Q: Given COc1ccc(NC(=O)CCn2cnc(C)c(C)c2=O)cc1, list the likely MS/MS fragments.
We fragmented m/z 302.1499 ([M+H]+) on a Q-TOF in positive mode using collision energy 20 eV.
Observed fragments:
# low (≤ 5 %)
150.0555 124.0763
# mid (5–30 %)
125.0717 122.0605
# high (> 30 %)
302.1504 179.0825 178.0867
